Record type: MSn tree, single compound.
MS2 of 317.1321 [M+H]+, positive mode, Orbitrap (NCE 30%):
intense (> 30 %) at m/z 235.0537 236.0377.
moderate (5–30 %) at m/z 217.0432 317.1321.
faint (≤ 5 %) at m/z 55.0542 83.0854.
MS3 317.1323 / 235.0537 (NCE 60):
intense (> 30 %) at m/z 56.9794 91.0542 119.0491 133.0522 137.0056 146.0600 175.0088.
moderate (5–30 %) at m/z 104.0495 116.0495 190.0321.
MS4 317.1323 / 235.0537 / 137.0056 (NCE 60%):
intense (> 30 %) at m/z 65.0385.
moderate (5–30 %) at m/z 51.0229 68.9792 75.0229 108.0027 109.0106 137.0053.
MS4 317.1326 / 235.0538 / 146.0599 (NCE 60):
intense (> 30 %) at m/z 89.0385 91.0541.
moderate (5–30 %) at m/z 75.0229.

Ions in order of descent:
C17H21N2O2S+, minus C6H10 gives C11H11N2O2S+
FORMULA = C17H20N2O2S
SMILES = COc1ccccc1-c1nc(C(=O)NC2CCCCC2)cs1
NAME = N-cyclohexyl-2-(2-methoxyphenyl)-1,3-thiazole-4-carboxamide
